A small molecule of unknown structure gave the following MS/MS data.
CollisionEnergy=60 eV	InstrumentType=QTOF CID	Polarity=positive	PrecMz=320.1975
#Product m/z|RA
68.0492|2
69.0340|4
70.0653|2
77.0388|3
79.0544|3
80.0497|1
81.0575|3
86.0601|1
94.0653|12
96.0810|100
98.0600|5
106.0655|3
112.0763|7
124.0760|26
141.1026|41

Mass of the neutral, [M+H]+ basis: 320.1975 - 1.0073 = 319.1902 Da
The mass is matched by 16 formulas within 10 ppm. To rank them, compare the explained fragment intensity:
C10H25N9OS -0.2 ppm, 97%
C17H25N3O3 +2.0 ppm, 97%
C11H26N7O2P +5.2 ppm, 97%
C10H22FN9O2 +6.8 ppm, 97%
Rather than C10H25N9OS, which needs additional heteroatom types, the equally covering C17H25N3O3 is selected (+2.0 ppm, RDBE 7).
My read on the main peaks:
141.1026 C7H13N2O+, loss of C10H13NO2
124.0760 C7H10NO+, loss of C10H16N2O2
112.0763 C6H10NO+, loss of C11H16N2O2
106.0655 C7H8N+, loss of C10H18N2O3
98.0600 C5H8NO+, loss of C12H18N2O2
96.0810 C6H10N+, loss of C11H16N2O3
94.0653 C6H8N+, loss of C11H18N2O3
81.0575 C5H7N+, loss of C12H19N2O3
69.0340 C4H5O+, loss of C13H21N3O2
The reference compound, COc1ccc(CCNC(=O)C(C)N2CCC(C(N)=O)C2)cc1, has the formula C17H25N3O3.
Stereochemistry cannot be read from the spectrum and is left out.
